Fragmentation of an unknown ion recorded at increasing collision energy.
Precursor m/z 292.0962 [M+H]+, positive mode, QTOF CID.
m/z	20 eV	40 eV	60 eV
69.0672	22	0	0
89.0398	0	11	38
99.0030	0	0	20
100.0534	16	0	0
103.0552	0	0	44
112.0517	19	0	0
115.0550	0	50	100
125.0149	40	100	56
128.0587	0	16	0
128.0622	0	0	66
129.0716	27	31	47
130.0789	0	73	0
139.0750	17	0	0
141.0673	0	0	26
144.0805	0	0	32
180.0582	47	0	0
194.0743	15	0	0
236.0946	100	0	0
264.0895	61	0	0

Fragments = 194.0743 C11H13ClN+, 180.0582 C10H11ClN+, 144.0805 C10H10N+, 130.0789 C10H10+, 129.0716 C10H9+, 128.0622 C10H8+, 128.0587 C3H6N5O+, 125.0149 C7H6Cl+
Formula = C13H14ClN5O
Smiles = O=C(Cn1cnnn1)N1CC(Cc2ccccc2Cl)C1
